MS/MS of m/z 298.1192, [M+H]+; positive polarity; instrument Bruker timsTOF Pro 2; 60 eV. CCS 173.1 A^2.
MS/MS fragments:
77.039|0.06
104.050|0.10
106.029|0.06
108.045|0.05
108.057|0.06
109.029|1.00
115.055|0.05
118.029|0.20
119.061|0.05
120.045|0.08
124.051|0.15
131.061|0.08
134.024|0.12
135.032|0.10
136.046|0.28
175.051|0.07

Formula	C16H15N3O3
Smiles	Cn1cc(NC(=O)c2occc2COc2ccccc2)cn1
